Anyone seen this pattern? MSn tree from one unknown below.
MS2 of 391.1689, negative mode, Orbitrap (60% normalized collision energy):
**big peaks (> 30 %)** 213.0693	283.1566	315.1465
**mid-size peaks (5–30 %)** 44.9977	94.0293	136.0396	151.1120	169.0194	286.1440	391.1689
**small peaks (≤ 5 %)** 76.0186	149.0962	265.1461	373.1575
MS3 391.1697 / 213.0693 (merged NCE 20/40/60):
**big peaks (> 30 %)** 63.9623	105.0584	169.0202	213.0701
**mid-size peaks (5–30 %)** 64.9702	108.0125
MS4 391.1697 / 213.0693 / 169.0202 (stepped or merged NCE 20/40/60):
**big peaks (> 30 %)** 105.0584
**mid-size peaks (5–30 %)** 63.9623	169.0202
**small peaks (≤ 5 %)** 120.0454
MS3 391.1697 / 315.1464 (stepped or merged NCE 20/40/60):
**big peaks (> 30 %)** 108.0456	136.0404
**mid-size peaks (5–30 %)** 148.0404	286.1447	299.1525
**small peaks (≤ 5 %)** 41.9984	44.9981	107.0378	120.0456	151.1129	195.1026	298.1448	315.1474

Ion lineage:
C20H27N2O4S-, minus C11H14O2 gives C9H13N2O2S-, minus C2H6N gives C7H7NO2S-
adduct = [M-H]-
formula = C20H28N2O4S
name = N-{5-[(dimethylamino)sulfonyl]-2-methylphenyl}-4,7,7-trimethyl-3-oxobicyclo[2.2.1]heptane-1-carboxamide
smiles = Cc1ccc(S(=O)(=O)N(C)C)cc1NC(=O)C12CCC(C)(C(=O)C1)C2(C)C
